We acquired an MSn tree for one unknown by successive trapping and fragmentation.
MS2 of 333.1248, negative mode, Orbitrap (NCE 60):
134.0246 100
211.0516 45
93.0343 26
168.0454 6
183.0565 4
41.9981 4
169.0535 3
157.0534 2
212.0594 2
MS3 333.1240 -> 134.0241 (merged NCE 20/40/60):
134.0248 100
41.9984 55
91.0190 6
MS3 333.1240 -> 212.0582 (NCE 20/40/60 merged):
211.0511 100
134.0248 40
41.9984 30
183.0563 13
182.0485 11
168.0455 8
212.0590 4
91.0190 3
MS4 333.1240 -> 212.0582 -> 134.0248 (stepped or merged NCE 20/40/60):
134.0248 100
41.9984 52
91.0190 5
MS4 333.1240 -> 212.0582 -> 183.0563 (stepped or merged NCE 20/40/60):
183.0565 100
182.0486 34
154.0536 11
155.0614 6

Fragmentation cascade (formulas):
C20H17N2O3- -(C13H13NO)-> C7H4NO2-
C20H17N2O3- -(C8H9O)-> C12H8N2O2- -(C5H4N)-> C7H4NO2-
C20H17N2O3- -(C8H9O)-> C12H8N2O2- -(CHO)-> C11H7N2O-
- How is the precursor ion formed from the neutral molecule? [M-H]-
- Assigned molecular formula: C20H18N2O3
- Candidate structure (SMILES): C(COc1cccc(NC(=O)c2cccnc2)c1)Oc1ccccc1
